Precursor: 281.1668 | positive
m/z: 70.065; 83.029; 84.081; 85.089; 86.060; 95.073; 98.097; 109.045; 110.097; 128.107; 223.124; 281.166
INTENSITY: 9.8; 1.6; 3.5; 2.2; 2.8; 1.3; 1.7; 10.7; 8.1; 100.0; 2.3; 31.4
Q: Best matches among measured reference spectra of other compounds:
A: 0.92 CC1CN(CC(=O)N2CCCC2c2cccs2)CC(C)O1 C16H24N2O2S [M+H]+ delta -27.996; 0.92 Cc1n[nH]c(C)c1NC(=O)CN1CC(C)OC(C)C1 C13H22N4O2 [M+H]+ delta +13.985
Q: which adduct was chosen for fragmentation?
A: [M+H]+
Q: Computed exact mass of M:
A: 280.1587
Q: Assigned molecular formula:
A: C15H21FN2O2
Q: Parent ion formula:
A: C15H22FN2O2+
Q: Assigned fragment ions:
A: 128.107 C7H14NO+; 110.097 C7H12N+; 109.045 C7H6F+; 84.081 C5H10N+; 70.065 C4H8N+
Q: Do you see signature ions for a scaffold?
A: 109.045 = fluorobenzyl
Q: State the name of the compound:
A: 2-(2,6-dimethylmorpholin-4-yl)-N-[(2-fluorophenyl)methyl]acetamide
Q: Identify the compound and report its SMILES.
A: CC1CN(CC(=O)NCc2ccccc2F)CC(C)O1
Q: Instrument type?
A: Bruker timsTOF Pro 2
Q: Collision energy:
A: 20/40/60 eV combined
Q: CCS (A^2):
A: 169.5
